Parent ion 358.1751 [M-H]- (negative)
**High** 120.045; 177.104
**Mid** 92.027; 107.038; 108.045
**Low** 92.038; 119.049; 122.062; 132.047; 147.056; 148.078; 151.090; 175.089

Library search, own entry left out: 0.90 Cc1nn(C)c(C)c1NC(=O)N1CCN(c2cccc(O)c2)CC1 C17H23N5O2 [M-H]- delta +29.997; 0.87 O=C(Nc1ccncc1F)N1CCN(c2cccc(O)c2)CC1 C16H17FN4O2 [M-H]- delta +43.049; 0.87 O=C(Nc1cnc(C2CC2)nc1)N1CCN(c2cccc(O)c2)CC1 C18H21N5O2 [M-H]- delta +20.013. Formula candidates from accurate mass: C12H30N3O7P (+0.7 ppm), C17H24F3N3O2 (+0.9 ppm), C13H26N7O3P (-3.1 ppm), C13H20F3N9 (+8.4 ppm), C16H26FN3O5 (-9.1 ppm); 48 CHNOPSFCl formulas within 10 ppm. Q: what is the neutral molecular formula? C17H24F3N3O2. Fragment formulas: 120.045 C7H6NO-, 108.045 C6H6NO-, 107.038 C6H5NO-. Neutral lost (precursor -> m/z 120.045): C10H17F3N2O. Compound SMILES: CCC(C)C(NC(=O)N1CCN(c2cccc(O)c2)CC1)C(F)(F)F. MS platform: Bruker timsTOF Pro 2. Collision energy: 60 eV. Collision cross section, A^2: 185.1.
